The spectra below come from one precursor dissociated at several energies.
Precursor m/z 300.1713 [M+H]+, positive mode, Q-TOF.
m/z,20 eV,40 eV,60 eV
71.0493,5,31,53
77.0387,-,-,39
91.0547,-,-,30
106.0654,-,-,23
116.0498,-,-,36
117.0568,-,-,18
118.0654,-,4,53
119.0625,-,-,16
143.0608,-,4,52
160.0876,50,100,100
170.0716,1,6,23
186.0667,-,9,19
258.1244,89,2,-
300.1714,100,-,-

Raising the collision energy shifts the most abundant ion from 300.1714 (C17H22N3O2+) to 160.0876 (C9H10N3+).
What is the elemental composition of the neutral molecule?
C17H21N3O2
Structure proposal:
CC(C)n1nc(-c2ccccc2)cc1NC(=O)C1CCCO1
What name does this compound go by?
N-[3-phenyl-1-(propan-2-yl)-1H-pyrazol-5-yl]oxolane-2-carboxamide
